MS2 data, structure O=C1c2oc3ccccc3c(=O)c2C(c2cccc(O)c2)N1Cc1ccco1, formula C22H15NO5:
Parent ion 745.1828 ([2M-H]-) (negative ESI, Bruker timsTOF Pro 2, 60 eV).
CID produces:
209.0614:15 248.0475:7 249.0565:26 292.0602:38 329.0836:7 354.0790:10 372.0863:100
